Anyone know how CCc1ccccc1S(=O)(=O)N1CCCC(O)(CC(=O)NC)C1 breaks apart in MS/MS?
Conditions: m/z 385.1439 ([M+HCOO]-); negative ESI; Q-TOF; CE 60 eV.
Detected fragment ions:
{"peakList": [[63.9607, 6, "O2S-"], [72.0448, 17, "C3H6NO-"], [105.0695, 46, "C8H9-"], [121.0661, 14, "C8H9O-"], [169.0323, 100, "C8H9O2S-"], [170.0407, 19, "C8H10O2S-"], [172.0472, 5], [184.0426, 22, "C8H10NO2S-"]]}
CCS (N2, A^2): 195.1
